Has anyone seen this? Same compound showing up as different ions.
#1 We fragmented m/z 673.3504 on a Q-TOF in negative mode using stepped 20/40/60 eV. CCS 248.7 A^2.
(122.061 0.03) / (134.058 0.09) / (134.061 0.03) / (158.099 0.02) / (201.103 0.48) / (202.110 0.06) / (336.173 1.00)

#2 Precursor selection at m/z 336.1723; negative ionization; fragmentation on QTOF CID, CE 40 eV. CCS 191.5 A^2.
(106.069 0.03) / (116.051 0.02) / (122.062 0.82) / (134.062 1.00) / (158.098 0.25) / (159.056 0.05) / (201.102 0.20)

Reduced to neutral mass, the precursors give 337.1788 from 673.3504 as [2M-H]-, 337.1796 from 336.1723 as [M-H]-.
Write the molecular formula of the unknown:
C20H23N3O2
Which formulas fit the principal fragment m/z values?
from the [M-H]- precursor, 159.056 C9H7N2O-; 158.098 C11H12N-; 134.062 C8H8NO-; 122.062 C7H8NO-
SMILES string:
CCCn1cc(C(=O)NCc2c(C)cc(C)[nH]c2=O)c2ccccc21
